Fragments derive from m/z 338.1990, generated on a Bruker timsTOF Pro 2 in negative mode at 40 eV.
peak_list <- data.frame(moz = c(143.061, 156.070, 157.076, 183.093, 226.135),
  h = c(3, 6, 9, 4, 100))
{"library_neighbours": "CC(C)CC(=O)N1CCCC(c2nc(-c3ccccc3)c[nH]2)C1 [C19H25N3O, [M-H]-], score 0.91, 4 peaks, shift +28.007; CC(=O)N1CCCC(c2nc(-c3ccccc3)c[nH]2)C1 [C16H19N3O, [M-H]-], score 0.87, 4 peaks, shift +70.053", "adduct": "[M-H]-", "neutral_mass": "339.2059", "formula": "C19H25N5O", "fragments": "226.135 C14H16N3-, 157.076 C10H9N2-, 156.070 C10H8N2-", "smiles": "CC(C)c1noc(C(C)N2CCC(c3nc4ccccc4[nH]3)CC2)n1"}
